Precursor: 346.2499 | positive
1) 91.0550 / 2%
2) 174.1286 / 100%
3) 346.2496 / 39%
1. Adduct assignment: [M+H]+
2. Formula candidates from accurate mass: C20H31N3O2 (+2.9 ppm), C10H29F2N9O2 (+4.0 ppm), C15H31F4N3O (+6.7 ppm), C17H35N3O2S (-6.9 ppm), C25H31N (-8.8 ppm); 14 CHNOPSFCl formulas within 10 ppm
3. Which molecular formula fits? C20H31N3O2
4. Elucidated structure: CN(CC(=O)NC1CCOCC1)C1CCCN(Cc2ccccc2)C1
5. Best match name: 2-[(1-benzylpiperidin-3-yl)(methyl)amino]-N-(oxan-4-yl)acetamide
6. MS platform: Bruker timsTOF Pro 2
7. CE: 20 eV
8. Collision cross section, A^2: 191.8
